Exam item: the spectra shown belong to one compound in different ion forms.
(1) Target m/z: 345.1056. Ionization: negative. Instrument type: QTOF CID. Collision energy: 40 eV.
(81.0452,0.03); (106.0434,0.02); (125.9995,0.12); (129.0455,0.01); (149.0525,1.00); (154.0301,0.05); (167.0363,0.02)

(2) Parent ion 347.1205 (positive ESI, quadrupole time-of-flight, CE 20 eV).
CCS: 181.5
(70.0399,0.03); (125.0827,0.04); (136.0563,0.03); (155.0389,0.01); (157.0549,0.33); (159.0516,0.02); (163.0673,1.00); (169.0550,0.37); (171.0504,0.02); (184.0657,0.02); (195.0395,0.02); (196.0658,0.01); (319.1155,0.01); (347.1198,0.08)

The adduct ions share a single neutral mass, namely 346.1129 from 345.1056 as [M-H]-; 346.1132 from 347.1205 as [M+H]+.
Formula: C14H15FN8S
Fragments: from the [M-H]- precursor, 125.9995 C3H2N4S-
Smiles: Cc1ccc(F)c(-n2nnnc2CSc2nnc(N)n2C2CC2)c1
